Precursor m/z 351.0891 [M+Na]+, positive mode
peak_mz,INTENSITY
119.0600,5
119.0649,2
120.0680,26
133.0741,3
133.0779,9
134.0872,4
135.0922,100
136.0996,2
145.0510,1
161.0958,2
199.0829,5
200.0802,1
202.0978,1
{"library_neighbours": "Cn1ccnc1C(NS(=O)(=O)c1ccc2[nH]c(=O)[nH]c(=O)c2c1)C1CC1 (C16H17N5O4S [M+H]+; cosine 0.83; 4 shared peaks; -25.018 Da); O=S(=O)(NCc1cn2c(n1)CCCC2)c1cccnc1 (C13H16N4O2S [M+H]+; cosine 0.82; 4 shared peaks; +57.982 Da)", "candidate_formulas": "C16H16N4O2S (+1.5 ppm), C12H16N4O7 (-6.2 ppm), C15H21Cl2F3 (+8.0 ppm), C13H18Cl2N6 (+8.8 ppm), C20H18ClFO (-9.6 ppm); 72 CHNOPSFCl formulas within 10 ppm", "formula": "C16H16N4O2S", "fragments": "199.0829 C10H12N2NaO+, 135.0922 C8H11N2+, 120.0680 C7H8N2+, 119.0600 C7H7N2+", "smiles": "CC(=O)N(C)c1ccccc1NCc1noc(-c2ccsc2)n1", "instrument": "Bruker timsTOF Pro 2", "collision_energy": "40 eV", "ccs": "184.2"}
